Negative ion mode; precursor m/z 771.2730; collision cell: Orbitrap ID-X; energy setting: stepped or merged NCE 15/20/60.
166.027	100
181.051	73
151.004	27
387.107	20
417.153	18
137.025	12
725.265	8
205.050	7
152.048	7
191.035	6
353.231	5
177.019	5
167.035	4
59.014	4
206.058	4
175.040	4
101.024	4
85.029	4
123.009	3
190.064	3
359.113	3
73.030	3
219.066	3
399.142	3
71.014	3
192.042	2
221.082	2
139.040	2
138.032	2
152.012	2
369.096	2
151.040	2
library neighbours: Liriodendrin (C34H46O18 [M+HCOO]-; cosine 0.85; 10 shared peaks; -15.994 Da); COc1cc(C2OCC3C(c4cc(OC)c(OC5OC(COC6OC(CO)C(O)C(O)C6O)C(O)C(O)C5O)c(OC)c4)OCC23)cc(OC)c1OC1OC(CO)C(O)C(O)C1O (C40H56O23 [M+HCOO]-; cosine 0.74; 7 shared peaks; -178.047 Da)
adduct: [M+HCOO]-
formula: C34H46O17
diagnostic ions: 59.014 = acetate or sugar cross-ring ion
class: Lignan glycosides
groups: phenol, alcohol, methoxy, glycoside, benzene ring
smiles: COc1cc(C2OCC3C(c4cc(OC)c(OC5OC(CO)C(O)C(O)C5OC5OC(C)C(O)C(O)C5O)c(OC)c4)OCC23)cc(OC)c1O
